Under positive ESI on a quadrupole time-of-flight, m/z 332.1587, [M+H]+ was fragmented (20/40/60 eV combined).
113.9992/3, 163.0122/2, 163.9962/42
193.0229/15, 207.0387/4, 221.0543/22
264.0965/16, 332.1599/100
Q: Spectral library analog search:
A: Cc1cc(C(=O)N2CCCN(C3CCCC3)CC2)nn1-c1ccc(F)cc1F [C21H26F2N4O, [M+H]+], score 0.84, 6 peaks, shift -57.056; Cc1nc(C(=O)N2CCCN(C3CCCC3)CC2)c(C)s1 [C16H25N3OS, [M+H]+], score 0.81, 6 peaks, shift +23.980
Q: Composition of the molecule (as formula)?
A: C15H20F3N3O2
Q: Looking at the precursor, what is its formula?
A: C15H21F3N3O2+
Q: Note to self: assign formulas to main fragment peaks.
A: 264.0965 C10H13F3N3O2+; 221.0543 C8H8F3N2O2+; 207.0387 C7H6F3N2O2+; 193.0229 C6H4F3N2O2+; 163.9962 C5HF3NO2+
Q: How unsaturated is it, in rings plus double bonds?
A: 6
Q: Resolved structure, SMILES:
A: O=C(c1ncoc1C(F)(F)F)N1CCCN(C2CCCC2)CC1
